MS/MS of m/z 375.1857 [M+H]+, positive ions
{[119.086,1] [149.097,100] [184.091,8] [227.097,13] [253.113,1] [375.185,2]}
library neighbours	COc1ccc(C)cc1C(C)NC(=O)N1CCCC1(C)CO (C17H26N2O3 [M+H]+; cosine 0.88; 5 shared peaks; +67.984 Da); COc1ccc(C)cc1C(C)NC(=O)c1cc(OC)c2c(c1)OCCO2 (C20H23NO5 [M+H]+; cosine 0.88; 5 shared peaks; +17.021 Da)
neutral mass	374.1776
formula	C19H26N4O2S
fragments	227.097 C9H15N4OS+; 184.091 C8H14N3S+; 149.097 C10H13O+
smiles	COc1ccc(C)cc1C(C)NC(=O)N1CCN(c2nc(C)cs2)CC1
instrument	Bruker timsTOF Pro 2
collision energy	20 eV
ccs	180.5
